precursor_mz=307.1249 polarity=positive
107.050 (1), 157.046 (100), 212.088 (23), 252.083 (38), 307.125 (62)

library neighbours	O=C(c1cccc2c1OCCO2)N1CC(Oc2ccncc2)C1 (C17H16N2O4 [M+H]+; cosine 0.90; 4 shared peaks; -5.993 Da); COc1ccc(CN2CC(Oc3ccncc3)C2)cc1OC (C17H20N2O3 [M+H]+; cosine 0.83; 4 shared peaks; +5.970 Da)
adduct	[M+H]+
formula	C16H16F2N2O2
name	4-[(1-{[4-(difluoromethoxy)phenyl]methyl}azetidin-3-yl)oxy]pyridine
smiles	FC(F)Oc1ccc(CN2CC(Oc3ccncc3)C2)cc1
instrument	Orbitrap ID-X
collision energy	NCE 15%
